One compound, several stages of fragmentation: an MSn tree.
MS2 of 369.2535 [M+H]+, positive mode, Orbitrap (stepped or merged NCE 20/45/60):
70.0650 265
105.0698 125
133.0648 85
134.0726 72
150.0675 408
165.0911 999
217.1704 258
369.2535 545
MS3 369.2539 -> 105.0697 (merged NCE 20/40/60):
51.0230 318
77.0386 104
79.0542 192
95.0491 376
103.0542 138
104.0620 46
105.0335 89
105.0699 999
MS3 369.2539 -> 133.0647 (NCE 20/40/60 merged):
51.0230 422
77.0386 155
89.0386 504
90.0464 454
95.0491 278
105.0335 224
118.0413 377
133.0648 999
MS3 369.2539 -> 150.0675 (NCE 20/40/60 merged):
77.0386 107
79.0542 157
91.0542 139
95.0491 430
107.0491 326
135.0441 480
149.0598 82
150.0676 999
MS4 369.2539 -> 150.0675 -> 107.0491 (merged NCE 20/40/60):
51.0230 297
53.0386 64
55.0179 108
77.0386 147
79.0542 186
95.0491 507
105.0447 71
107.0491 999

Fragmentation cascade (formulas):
C23H33N2O2+ -(C15H24N2O2)-> C8H9+
C23H33N2O2+ -(C14H24N2O)-> C9H9O+
C23H33N2O2+ -(C14H23N2)-> C9H10O2+ -(C2H3O)-> C7H7O+
Write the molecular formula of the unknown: C23H32N2O2
Name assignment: Cutamesine
Resolved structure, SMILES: COc1ccc(CCN2CCN(CCCc3ccccc3)CC2)cc1OC
